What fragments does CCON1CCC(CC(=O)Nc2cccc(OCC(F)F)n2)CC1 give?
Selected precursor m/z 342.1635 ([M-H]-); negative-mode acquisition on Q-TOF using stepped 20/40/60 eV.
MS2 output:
133.0408[47]  153.0464[7]  173.0531[19]  232.1101[13]  296.1232[26]  302.1519[12]  313.1248[36]  342.1648[100]
